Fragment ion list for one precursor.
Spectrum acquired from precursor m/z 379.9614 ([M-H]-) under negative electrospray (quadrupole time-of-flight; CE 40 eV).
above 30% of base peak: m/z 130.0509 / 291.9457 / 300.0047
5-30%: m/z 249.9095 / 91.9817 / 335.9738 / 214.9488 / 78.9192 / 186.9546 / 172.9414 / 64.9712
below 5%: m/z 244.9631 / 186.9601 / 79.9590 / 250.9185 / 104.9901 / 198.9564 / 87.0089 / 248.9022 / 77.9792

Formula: C12H13BrFNO5S
Smiles: c1(F)cc(CS(=O)(=O)N2CCOC(C(=O)O)C2)ccc1Br
Name: 4-[(4-bromo-3-fluorophenyl)methanesulfonyl]morpholine-2-carboxylic acid
